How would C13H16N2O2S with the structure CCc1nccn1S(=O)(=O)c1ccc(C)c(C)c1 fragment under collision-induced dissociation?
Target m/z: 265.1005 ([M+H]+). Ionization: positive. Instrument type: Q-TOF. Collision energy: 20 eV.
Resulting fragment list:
big peaks: 105.0706 [C8H9+] / 169.0326 [C8H9O2S+] / 265.1013 [C13H17N2O2S+]
mid-size peaks: 133.0771
small peaks: 79.0556 / 103.0555 [C8H7+]
